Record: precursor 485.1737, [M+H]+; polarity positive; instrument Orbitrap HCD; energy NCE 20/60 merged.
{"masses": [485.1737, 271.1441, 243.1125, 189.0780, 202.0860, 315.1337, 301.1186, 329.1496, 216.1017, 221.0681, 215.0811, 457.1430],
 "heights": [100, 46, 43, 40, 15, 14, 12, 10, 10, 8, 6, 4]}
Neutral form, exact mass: 484.1668. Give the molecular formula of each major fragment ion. 271.1441 C16H19N2O2+, 243.1125 C14H15N2O2+, 189.0780 C11H11NO2+. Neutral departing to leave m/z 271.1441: C9H10O4S. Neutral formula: C25H28N2O6S. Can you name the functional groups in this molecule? ester, sulfone, methoxy, benzene ring, pyridine, piperidine. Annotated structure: c12cc(OC)c(OC)cc1c(N1CCCC(C(=O)OCC)C1)c(S(=O)(=O)c1ccccc1)cn2.
